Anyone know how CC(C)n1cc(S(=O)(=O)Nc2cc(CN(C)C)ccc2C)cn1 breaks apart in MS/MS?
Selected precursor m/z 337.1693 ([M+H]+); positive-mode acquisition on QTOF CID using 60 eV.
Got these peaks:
- Dominant, above 30% of base peak: 91.0544 [C7H7+]; 119.0733 [C8H9N+]; 130.9914 [C3H3N2O2S+]
- Intermediate, 5-30%: 83.0241; 106.0654 [C7H8N+]; 114.9962 [C3H3N2OS+]; 117.0579 [C8H7N+]; 118.0654 [C8H8N+]; 121.0882 [C8H11N+]; 132.0810 [C9H10N+]; 159.0922; 170.0730
CCS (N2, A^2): 182.6
